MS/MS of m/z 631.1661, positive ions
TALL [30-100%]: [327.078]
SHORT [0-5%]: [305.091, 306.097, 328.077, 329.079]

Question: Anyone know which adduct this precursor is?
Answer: [2M+Na]+
Question: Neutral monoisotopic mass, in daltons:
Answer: 304.0882
Question: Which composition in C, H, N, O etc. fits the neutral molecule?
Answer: C15H16N2O3S
Question: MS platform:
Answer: Bruker timsTOF Pro 2
Question: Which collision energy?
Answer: 20 eV
Question: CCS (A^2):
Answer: 241.5
